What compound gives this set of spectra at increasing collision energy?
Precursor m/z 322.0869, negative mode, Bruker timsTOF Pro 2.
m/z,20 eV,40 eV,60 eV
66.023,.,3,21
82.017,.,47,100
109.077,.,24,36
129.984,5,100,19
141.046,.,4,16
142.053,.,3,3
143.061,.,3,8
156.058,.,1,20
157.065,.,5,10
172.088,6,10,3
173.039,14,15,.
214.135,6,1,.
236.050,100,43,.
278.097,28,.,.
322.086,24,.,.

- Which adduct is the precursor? [M-H]-
- Which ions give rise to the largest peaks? 278.097 C13H16N3O2S-; 236.050 C10H10N3O2S-; 173.039 C6H9N2O2S-; 129.984 C3H2N2O2S-; 109.077 C6H9N2-; 66.023 C3H2N2-
- Identify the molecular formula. C14H17N3O4S
- Identified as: 2-[N-methyl-1-(propan-2-yl)-1H-imidazole-4-sulfonamido]benzoic acid
- Identify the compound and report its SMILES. CC(C)n1cnc(S(=O)(=O)N(C)c2ccccc2C(=O)O)c1
